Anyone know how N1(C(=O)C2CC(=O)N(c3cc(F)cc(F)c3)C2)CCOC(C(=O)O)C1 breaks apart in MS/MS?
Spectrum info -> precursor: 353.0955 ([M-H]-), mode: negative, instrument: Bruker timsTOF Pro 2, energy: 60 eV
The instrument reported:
82.030 15 C4H4NO-
87.012 4
88.019 15 C6H2N-
96.009 13 C4H2NO2-
98.024 18 C4H4NO2-
100.012 3
113.021 3 C6H3F2-
124.038 9
128.031 100 C6H4F2N-
129.043 3 C5H7NO3-
130.050 77 C5H8NO3-
139.036 3
142.051 9 C6H8NO3-
152.032 6 C8H4F2N-
166.050 3 C8H8NO3-
194.042 7 C10H6F2NO-
